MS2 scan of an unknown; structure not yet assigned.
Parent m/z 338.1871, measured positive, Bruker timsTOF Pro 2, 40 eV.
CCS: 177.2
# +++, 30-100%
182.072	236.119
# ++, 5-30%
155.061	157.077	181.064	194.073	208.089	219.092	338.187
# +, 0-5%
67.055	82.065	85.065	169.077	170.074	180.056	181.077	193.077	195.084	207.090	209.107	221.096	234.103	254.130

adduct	[M+H]+
precursor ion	C20H24N3O2+
fragments	236.119 C15H14N3+, 219.092 C15H11N2+, 194.073 C12H8N3+, 182.072 C11H8N3+, 157.077 C10H9N2+
formula	C20H23N3O2
groups	aniline nitrogen; nitrile; benzene ring; pyridine; piperidine
smiles	N#Cc1cnc2ccccc2c1N1CCC(OCC2CCOC2)CC1
